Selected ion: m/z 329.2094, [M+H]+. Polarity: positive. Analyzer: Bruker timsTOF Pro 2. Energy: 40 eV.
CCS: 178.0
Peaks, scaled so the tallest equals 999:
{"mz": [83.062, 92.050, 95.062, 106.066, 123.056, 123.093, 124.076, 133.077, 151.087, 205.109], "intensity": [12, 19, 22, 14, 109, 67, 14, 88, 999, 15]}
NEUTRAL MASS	328.2012
FORMULA	C17H24N6O
FRAGMENTS	151.087 C8H11N2O+, 133.077 C8H9N2+, 123.093 C7H11N2+
SMILES	CC(C)c1nn(C)cc1C(=O)N1CCCC(c2ccnc(N)n2)C1
NAME	4-{1-[1-methyl-3-(propan-2-yl)-1H-pyrazole-4-carbonyl]piperidin-3-yl}pyrimidin-2-amine
